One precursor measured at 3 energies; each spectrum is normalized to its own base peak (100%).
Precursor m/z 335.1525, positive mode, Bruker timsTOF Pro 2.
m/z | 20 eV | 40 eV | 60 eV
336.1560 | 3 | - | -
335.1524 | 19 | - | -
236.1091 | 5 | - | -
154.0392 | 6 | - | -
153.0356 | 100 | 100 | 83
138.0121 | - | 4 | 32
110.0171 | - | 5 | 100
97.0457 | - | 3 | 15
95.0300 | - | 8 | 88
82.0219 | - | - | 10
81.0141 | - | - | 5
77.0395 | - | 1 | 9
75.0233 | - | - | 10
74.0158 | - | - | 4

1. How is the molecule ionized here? [M+H]+
2. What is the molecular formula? C16H19FN4O3
3. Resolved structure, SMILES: COc1ccc(F)cc1C(=O)N1CCCC(O)(Cn2ccnn2)C1
